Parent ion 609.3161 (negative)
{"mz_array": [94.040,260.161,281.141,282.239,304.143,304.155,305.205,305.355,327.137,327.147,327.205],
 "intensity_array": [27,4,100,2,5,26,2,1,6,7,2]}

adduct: [2M-H]-
formula: C17H23NO4
smiles: O=C(C1CC2OC1C1CC21)N1CC2CCCCC2(C(=O)O)C1
instrument: Bruker timsTOF Pro 2
collision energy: stepped 20/40/60 eV
ccs: 241.2
